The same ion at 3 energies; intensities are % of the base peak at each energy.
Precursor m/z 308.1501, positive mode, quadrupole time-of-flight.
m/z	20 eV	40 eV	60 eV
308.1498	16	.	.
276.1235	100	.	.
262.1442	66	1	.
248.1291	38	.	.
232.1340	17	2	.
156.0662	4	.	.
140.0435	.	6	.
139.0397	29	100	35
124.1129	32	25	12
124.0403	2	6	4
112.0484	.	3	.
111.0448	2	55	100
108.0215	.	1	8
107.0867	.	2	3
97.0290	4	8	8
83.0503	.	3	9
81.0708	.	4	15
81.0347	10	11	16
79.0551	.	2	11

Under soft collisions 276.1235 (C15H18NO4+) leads; under hard collisions 111.0448 (C6H7O2+) leads.
Question: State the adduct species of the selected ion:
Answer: [M+H]+
Question: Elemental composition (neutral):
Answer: C16H21NO5
Question: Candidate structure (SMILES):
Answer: COCc1ccc(C(=O)N2C(C(=O)O)CC3CCCCC32)o1
Question: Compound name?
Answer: 1-[5-(methoxymethyl)furan-2-carbonyl]-octahydro-1H-indole-2-carboxylic acid
